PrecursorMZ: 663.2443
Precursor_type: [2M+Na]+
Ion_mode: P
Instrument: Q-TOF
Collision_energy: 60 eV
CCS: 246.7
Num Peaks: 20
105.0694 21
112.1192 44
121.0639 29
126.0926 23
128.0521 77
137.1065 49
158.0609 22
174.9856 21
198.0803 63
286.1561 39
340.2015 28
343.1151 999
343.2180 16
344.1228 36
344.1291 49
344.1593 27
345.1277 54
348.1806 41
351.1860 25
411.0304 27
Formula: C18H16N4O2
Smiles: c1cccc2nc(C(=O)N3CCc4c(ncn(C)c4=O)C3)ccc12
